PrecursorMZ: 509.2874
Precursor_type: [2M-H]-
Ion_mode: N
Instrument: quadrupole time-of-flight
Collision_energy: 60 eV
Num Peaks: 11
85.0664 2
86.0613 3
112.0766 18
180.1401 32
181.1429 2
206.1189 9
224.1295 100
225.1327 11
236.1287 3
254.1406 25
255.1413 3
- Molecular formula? C13H21NO4
- Elucidated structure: CC(C)(CO)C(=O)NC1CC2CC(C(=O)O)CC21
